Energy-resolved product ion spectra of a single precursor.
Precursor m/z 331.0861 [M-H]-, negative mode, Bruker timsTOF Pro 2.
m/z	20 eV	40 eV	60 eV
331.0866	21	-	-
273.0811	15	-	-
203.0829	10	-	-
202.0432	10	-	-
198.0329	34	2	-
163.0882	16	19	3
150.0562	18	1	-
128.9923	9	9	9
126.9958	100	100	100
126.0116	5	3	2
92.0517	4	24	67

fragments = 273.0811 C15H14ClN2O-, 198.0329 C9H9ClNO2-, 163.0882 C9H11N2O-, 150.0562 C8H8NO2-, 126.9958 C6H4ClO-, 92.0517 C6H6N-
formula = C17H17ClN2O3
name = 2-[2-(4-chlorophenoxy)acetamido]-N-phenylpropanamide
smiles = CC(NC(=O)COc1ccc(Cl)cc1)C(=O)Nc1ccccc1
